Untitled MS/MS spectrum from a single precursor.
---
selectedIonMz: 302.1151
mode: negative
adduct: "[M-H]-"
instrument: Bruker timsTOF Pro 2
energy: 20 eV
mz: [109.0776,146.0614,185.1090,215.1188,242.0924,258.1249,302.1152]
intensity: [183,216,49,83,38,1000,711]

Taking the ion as [M-H]-, the neutral mass is 302.1151 + 1.0073 = 303.1224 Da.
Considering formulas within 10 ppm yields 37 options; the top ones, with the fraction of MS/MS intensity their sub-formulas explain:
C15H17N3O4 +1.6 ppm, 100%
C9H18N7O3P +5.0 ppm, 100%
C13H16F3N3O2 +9.6 ppm, 100%
Tie-break: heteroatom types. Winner C15H17N3O4 (+1.6 ppm, RDBE 9); runner-up C9H18N7O3P needs more element kinds.
Annotated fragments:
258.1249 C14H16N3O2-, loss of carbon dioxide (CO2)
242.0924 C13H12N3O2-, loss of C2H4O2
109.0776 C6H9N2-, loss of C9H7NO4
Likely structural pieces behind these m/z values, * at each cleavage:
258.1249 *c1ccc(NC(=O)c2cc(C(C)C)[nH]n2)cc1OC
109.0776 *c1cc(C(C)C)[nH]n1
The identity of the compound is c1(C(=O)Nc2ccc(C(=O)O)c(OC)c2)cc(C(C)C)[nH]n1, formula C15H17N3O4.
